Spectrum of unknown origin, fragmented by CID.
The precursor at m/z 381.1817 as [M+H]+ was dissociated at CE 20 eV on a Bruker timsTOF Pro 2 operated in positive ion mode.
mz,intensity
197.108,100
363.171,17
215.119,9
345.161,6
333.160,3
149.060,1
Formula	C22H24N2O4
Groups	alcohol, methoxy, benzene ring, pyrazole
Smiles	COc1cc(CO)c(OCc2nn(-c3ccccc3)c3c2CCC3)c(CO)c1
